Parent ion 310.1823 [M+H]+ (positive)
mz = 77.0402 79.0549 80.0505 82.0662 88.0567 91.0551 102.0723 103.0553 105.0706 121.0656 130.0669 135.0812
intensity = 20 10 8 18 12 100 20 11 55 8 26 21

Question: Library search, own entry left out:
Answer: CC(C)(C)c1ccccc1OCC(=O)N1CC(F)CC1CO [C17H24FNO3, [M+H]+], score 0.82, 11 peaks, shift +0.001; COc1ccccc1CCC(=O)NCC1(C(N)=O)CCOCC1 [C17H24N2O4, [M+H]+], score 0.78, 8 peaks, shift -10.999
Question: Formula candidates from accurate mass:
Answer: C17H24FNO3 (+3.2 ppm), C14H29Cl2N3 (+3.8 ppm), C15H26F3NS (+3.9 ppm), C15H24ClN5 (+9.7 ppm); 19 CHNOPSFCl formulas within 10 ppm
Question: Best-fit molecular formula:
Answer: C17H24FNO3
Question: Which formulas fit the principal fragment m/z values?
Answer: 130.0669 C6H9FNO+, 105.0706 C5H10FO+, 102.0723 C5H9FN+, 91.0551 C4H8FO+, 82.0662 C5H8N+
Question: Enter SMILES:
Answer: Cc1ccc(C(C)C)c(OCC(=O)N2CC(F)CC2CO)c1
Question: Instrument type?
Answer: Bruker timsTOF Pro 2
Question: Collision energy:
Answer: 60 eV
Question: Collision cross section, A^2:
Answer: 176.8
